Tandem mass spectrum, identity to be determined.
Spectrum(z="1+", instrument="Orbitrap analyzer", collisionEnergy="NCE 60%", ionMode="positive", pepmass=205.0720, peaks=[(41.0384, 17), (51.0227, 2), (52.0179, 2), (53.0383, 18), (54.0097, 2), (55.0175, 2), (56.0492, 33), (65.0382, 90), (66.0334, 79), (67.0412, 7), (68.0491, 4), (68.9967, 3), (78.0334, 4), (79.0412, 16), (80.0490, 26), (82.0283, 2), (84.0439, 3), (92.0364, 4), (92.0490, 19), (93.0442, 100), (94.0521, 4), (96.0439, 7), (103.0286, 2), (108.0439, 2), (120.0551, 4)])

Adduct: [M+H]+
Precursor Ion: C9H9N4O2+
Formula: C9H8N4O2
Rdbe: 8
Name: 5-methyl-2-(pyridin-3-yl)-2H-1,2,3-triazole-4-carboxylic acid
Smiles: c1(-n2nc(C)c(C(=O)O)n2)cccnc1
